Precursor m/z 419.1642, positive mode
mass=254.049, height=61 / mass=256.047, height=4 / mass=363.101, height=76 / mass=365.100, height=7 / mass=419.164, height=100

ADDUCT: [M+H]+
CANDIDATE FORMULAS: C13H25ClF6N4O2 (-0.2 ppm), C21H26N2O5S (+1.6 ppm), C21H29ClF2O2S (+5.8 ppm); 171 CHNOPSFCl formulas within 10 ppm
FORMULA: C21H26N2O5S
FRAGMENTS: 363.101 C17H19N2O5S+, 254.049 C11H12NO4S+
NAME: N-(5-tert-butyl-2-hydroxyphenyl)-3-(morpholine-4-sulfonyl)benzamide
SMILES: CC(C)(C)c1ccc(O)c(NC(=O)c2cccc(S(=O)(=O)N3CCOCC3)c2)c1
INSTRUMENT: Bruker timsTOF Pro 2
COLLISION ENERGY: 20 eV
CCS: 210.5
